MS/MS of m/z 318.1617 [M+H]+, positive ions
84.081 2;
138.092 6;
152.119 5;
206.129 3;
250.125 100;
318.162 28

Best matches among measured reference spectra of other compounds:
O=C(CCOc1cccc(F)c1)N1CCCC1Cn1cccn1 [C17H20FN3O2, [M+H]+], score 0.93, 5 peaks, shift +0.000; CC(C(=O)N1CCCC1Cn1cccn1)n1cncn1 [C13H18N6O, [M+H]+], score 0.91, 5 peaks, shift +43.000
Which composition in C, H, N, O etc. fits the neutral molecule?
C17H20FN3O2
Annotated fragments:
250.125 C14H17FNO2+, 206.129 C11H16N3O+, 138.092 C8H12NO+
Annotation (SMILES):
c1(F)ccc(OCCC(=O)N2CCCC2Cn2cccn2)cc1
Chemical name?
3-(4-fluorophenoxy)-1-{2-[(1H-pyrazol-1-yl)methyl]pyrrolidin-1-yl}propan-1-one
Instrument:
Bruker timsTOF Pro 2
CE:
20 eV
CCS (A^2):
168.9
